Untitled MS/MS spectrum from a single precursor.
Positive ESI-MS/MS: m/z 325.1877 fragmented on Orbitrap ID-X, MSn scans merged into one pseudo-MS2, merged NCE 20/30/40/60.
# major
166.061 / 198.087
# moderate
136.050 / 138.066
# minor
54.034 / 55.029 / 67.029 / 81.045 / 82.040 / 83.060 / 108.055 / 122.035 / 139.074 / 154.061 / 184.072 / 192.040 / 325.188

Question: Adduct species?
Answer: [M+H]+
Question: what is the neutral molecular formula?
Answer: C15H24N4O4
Question: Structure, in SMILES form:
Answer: COC(=O)c1c(NC(=O)NCCCC(C)C)nc2n1CCOC2
